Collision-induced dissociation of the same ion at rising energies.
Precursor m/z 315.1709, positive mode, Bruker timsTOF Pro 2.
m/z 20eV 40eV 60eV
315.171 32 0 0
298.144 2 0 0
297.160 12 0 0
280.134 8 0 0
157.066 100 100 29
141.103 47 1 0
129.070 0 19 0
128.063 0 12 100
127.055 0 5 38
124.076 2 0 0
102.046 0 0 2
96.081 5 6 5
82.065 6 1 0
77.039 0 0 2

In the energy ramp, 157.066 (C11H9O+) starts as the base peak and 128.063 (C10H8+) ends as it.
ADDUCT	[M+H]+
FRAGMENTS	297.160 C18H21N2O2+, 157.066 C11H9O+, 141.103 C7H13N2O+, 129.070 C10H9+, 128.063 C10H8+, 127.055 C10H7+
FORMULA	C18H22N2O3
SMILES	NC(=O)CC1(O)CCCN(C(=O)c2ccc3c(c2)CCC=C3)C1
